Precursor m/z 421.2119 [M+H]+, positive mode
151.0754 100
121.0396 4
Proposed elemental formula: C25H28N2O4
Annotation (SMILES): c1(OC)ccc(CN(C(=O)c2ccc(OCC(C)C)cc2)c2ccccn2)cc1OC
Instrument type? Orbitrap ID-X
Collision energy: NCE 20%
